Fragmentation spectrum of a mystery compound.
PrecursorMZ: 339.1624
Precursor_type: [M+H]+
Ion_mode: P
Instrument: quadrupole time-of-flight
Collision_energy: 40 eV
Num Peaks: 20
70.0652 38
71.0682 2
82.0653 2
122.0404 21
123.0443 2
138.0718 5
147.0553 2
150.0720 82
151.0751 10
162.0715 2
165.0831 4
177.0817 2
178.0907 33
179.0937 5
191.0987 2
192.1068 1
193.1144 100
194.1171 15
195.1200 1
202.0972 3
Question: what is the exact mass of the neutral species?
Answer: 338.1543
Question: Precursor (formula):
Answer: C19H20FN4O+
Question: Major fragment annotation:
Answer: 193.1144 C11H14FN2+; 178.0907 C10H11FN2+; 165.0831 C9H10FN2+; 150.0720 C9H9FN+; 138.0718 C8H9FN+; 122.0404 C7H5FN+; 70.0652 C4H8N+
Question: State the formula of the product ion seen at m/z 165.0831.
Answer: C9H10FN2+
Question: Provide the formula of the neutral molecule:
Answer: C19H19FN4O
Question: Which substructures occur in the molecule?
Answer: tertiary amine; aniline nitrogen; benzene ring; piperazine; pyrimidine; aryl fluoride
Question: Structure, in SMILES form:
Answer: C(c1nc2ccccc2c(=O)[nH]1)N1CCN(c2ccccc2F)CC1
